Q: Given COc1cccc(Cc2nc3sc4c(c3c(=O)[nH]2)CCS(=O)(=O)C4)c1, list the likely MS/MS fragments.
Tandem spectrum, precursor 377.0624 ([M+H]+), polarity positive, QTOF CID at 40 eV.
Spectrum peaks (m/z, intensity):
121.065(8) C8H9O+,138.037(3),163.033(6) C8H7N2S+,164.017(8),165.025(13),166.032(12),178.032(22),203.028(5) C10H7N2OS+,205.044(100) C10H9N2OS+,296.075(4) C17H14NO2S+,311.085(10) C17H15N2O2S+,313.101(25) C17H17N2O2S+,377.063(7) C17H17N2O4S2+
CCS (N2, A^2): 190.2
